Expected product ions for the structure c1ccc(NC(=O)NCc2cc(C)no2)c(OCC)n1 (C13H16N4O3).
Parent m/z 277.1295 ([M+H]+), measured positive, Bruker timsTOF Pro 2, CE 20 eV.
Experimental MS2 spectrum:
277.130 (113) | 167.082 (86) | 165.066 (101) | 139.087 (271) | 137.035 (406) | 124.076 (90) | 113.071 (135) | 111.056 (1000)
Ion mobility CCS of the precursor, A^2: 163.2
